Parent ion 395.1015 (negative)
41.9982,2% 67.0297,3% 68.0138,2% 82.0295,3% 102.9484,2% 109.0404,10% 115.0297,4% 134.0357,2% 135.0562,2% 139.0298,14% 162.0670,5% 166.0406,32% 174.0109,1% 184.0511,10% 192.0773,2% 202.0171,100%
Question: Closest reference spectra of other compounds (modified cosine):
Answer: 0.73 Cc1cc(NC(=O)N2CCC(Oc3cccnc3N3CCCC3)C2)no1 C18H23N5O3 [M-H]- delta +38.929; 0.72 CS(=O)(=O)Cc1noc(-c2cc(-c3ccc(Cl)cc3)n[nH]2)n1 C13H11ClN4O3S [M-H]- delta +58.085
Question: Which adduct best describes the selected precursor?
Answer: [M-H]-
Question: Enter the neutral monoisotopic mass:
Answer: 396.1102
Question: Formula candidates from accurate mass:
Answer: C15H23F2N2O4PS (+0.9 ppm), C19H17ClN6O2 (-3.5 ppm), C17H24ClF2O4P (+4.8 ppm); 94 CHNOPSFCl formulas within 5 ppm
Question: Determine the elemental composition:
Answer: C19H17ClN6O2
Question: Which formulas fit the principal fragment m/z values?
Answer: 202.0171 C10H5ClN3-, 166.0406 C10H4N3-, 162.0670 C8H8N3O-, 139.0298 C9H3N2-, 109.0404 C5H5N2O-, 67.0297 C3H3N2-
Question: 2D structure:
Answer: CC(=O)c1cc(C(=O)NC(C)Cn2ccc(-c3ccc(C#N)c(Cl)c3)n2)[nH]n1
Question: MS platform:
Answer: Orbitrap ID-X
Question: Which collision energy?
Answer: NCE 60
